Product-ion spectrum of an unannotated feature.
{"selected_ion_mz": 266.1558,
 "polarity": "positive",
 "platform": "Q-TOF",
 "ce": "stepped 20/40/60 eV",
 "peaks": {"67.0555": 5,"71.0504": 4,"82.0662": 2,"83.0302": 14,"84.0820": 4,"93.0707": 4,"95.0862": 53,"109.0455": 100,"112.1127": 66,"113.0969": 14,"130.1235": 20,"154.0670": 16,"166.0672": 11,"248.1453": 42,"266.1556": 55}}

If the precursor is [M+H]+, then M = 266.1558 - 1.0073 = 265.1485 Da.
Formula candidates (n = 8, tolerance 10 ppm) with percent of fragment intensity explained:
C15H20FNO2 +2.7 ppm, 92%
C15H23NOS -5.7 ppm, 44%
C18H19NO +7.0 ppm, 56%
C8H17F2N7O +8.5 ppm, 59%
C10H23N3O3S +9.5 ppm, 51%
Most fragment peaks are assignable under C15H20FNO2, so it is kept (+2.7 ppm, RDBE 6).
Reading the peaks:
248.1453 C15H19FNO+, loss of water (H2O)
166.0672 C9H9FNO+, loss of C6H12O
154.0670 C8H9FNO+, loss of C7H12O
130.1235 C7H16NO+, loss of C8H5FO
113.0969 C7H13O+, loss of C8H8FNO
112.1127 C7H14N+, loss of C8H7FO2
109.0455 C7H6F+, loss of C8H15NO2; fluorobenzyl
95.0862 C7H11+, loss of C8H10FNO2
67.0555 C5H7+, loss of C10H14FNO2
Conclusion: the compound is C(C(=O)N1CCCC1(CC)CO)c1cccc(F)c1, formula C15H20FNO2.
